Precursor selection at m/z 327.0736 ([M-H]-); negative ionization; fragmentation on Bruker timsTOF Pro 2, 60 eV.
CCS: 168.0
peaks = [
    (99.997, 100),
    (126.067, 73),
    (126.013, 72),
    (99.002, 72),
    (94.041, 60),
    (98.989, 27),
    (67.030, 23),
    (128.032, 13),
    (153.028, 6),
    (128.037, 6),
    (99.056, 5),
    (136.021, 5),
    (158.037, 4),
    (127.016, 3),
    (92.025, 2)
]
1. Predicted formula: C13H14F2N4O2S
2. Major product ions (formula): 126.067 C5H8N3O-; 126.013 C4H4N3S-; 99.997 C2H2N3S-
3. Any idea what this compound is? N-(2,5-difluorophenyl)-2-{[4-(2-methoxyethyl)-4H-1,2,4-triazol-3-yl]sulfanyl}acetamide
4. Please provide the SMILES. COCCn1cnnc1SCC(=O)Nc1cc(F)ccc1F
